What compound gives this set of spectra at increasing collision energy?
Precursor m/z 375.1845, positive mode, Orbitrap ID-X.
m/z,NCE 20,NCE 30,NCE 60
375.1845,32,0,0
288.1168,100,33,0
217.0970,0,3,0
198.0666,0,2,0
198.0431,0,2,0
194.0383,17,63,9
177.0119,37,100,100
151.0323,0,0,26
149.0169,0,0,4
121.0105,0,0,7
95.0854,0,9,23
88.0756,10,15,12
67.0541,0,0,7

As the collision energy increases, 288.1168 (C15H18N3OS+) gives way to 177.0119 (C8H5N2OS+) as the dominant ion.
1. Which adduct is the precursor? [M+H]+
2. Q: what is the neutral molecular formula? C19H26N4O2S
3. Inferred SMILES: CC(NC(=O)c1ccc(-c2ccn[nH]2)s1)C1(N2CCOCC2)CCCC1
